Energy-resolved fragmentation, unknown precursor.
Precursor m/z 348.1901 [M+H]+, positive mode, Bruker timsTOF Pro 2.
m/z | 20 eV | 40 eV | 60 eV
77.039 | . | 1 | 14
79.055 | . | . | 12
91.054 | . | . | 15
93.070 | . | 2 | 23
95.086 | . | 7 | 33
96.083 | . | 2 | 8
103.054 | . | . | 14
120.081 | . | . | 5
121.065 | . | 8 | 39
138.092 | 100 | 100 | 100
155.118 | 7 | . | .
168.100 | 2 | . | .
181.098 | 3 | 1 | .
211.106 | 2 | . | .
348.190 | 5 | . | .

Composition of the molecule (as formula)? C16H24F3N3O2. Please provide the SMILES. O=C1CC2(NC(=O)NC(C3CCCC3)C(F)(F)F)CCCCC2N1.
